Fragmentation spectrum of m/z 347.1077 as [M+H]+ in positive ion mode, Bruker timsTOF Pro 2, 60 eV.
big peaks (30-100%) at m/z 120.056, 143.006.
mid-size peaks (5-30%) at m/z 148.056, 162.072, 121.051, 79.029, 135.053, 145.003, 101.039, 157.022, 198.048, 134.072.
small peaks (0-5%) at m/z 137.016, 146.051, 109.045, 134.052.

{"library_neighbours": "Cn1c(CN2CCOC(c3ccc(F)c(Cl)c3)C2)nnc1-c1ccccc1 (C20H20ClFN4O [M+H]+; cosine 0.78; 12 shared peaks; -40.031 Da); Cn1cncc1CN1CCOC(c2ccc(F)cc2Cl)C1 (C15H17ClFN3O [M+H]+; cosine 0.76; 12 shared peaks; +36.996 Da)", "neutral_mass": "346.0997", "formula": "C17H16ClFN4O", "diagnostic_ions": "109.045 = fluorobenzyl", "smiles": "Fc1ccc(C2CN(Cc3cn4cccnc4n3)CCO2)c(Cl)c1"}
